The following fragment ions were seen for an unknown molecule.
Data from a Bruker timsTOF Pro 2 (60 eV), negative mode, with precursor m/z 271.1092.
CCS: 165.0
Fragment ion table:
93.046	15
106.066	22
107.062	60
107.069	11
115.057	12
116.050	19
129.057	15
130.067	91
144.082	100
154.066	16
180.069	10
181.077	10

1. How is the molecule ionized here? [M-H]-
2. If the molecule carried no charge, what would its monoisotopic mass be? 272.1161
3. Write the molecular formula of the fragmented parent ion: C15H15N2O3-
4. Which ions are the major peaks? 181.077 C12H9N2-; 180.069 C12H8N2-; 107.062 C6H7N2-; 93.046 C5H5N2-
5. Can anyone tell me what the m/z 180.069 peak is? C12H8N2-
6. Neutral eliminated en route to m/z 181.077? C3H6O3
7. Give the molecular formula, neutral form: C15H16N2O3
8. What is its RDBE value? 9
9. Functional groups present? carboxylic acid, benzene ring, pyrazole
10. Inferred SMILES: Cc1ccccc1-n1nccc1C1OCCC1C(=O)O
